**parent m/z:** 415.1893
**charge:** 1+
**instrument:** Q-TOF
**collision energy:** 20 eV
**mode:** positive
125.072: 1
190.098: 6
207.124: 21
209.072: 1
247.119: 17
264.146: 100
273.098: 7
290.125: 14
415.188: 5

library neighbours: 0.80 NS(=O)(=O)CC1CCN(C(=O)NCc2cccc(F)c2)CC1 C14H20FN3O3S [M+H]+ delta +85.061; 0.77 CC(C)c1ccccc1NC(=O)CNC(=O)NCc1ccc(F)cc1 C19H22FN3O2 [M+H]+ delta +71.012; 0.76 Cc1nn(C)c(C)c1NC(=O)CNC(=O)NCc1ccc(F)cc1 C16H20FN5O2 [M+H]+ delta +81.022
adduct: [M+H]+
candidate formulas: C20H23FN6O3 (+1.1 ppm), C18H28FN4O4P (-2.9 ppm), C16H29ClF2N4O4 (-6.1 ppm); 125 CHNOPSFCl formulas within 10 ppm
formula: C20H23FN6O3
fragments: 264.146 C12H18N5O2+, 247.119 C12H15N4O2+, 207.124 C10H15N4O+
smiles: NC(=O)c1cccnc1N1CCN(C(=O)CNC(=O)NCc2ccc(F)cc2)CC1
